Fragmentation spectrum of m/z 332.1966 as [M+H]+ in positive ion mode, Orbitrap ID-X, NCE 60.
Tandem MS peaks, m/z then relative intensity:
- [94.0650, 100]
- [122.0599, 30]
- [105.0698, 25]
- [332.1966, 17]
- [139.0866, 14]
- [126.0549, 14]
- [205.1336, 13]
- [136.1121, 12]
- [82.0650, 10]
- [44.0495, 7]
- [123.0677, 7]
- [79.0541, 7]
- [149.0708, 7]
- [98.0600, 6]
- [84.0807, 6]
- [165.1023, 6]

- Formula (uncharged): C18H25N3O3
- Please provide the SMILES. CN1CC2(CC3CCC(C2)N3Cc2ccn(C)c(=O)c2)OCC1=O
